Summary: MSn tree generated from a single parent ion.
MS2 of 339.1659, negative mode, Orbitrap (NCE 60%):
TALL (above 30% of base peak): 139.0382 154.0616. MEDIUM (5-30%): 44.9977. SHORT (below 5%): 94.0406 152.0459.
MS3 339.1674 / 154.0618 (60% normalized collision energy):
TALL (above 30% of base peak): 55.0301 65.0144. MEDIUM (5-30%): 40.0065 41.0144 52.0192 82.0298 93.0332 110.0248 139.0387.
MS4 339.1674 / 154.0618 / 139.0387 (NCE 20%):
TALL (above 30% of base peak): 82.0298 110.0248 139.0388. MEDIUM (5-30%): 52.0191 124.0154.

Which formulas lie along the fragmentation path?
C15H23N4O5-, minus C9H15NO3 gives C6H8N3O2-, minus CH3 gives C5H5N3O2-
Which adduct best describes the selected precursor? [M+HCOO]-. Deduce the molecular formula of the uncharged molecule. C14H22N4O3. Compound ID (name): methyl 1-methyl-5-[({[1-(propan-2-yl)cyclopropyl]methyl}carbamoyl)amino]-1H-pyrazole-3-carboxylate. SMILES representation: COC(=O)c1cc(NC(=O)NCC2(C(C)C)CC2)n(C)n1.
